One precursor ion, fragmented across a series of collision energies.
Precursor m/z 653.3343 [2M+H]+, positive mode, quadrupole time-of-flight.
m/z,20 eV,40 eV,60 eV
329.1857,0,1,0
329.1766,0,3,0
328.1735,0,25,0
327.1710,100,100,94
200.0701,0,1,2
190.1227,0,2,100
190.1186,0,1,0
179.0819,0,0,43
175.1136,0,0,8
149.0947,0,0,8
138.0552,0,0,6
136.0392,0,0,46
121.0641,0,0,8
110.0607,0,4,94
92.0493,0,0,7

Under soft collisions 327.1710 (C19H23N2O3+) leads; under hard collisions 190.1227 (C12H16NO+) leads.
fragments	327.1710 C19H23N2O3+, 190.1227 C12H16NO+, 179.0819 C9H11N2O2+, 136.0392 C7H6NO2+, 110.0607 C6H8NO+
formula	C19H22N2O3
smiles	COc1ccc2c(c1)CC(C)N(C(=O)c1cc(C)nc(O)c1)C2C
